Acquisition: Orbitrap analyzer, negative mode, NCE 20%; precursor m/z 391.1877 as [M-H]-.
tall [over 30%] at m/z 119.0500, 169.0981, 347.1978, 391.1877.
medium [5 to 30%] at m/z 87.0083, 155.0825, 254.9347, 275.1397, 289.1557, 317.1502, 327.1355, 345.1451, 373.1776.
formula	C20H28N2O6
smiles	CCOC(=O)C1OC1C(=O)NC(CC(C)C)C(=O)NCCc1ccc(O)cc1
name	JPM-OEt
